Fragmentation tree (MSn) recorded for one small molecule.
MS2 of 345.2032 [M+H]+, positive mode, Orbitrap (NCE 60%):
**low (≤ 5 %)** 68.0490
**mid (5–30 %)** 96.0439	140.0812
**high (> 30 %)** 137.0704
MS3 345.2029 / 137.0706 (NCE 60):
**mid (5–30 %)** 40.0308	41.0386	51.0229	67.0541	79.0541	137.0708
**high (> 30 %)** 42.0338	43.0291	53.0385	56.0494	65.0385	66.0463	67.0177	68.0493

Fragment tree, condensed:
C17H25N6O2+, minus C10H16N4O gives C7H9N2O+
1. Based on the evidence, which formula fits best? C17H24N6O2
2. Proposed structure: Cc1nn(C)c(C)c1C(=O)N1CCC(Oc2ccc(N(C)C)nn2)C1
